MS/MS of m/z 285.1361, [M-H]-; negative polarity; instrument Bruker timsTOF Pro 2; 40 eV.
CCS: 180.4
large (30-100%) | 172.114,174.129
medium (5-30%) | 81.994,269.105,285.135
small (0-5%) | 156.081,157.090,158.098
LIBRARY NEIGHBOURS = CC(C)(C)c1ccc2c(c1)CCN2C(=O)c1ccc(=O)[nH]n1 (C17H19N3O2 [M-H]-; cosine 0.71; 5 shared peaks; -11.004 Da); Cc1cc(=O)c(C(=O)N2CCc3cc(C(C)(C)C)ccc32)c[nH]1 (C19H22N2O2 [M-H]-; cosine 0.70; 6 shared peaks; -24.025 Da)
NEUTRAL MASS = 286.1430
FORMULA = C15H18N4O2
NAME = 5-(5-tert-butyl-2,3-dihydro-1H-indole-1-carbonyl)-2,3-dihydro-1H-1,2,4-triazol-3-one
SMILES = CC(C)(C)c1ccc2c(c1)CCN2C(=O)c1nc(=O)[nH][nH]1
